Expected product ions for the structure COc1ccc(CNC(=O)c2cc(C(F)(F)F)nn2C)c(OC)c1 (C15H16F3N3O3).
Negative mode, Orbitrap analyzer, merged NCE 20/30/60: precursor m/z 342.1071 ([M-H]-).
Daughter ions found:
54.034	3
64.006	13
65.014	2
68.995	33
79.030	30
129.026	3
149.033	100
193.022	4
342.106	11
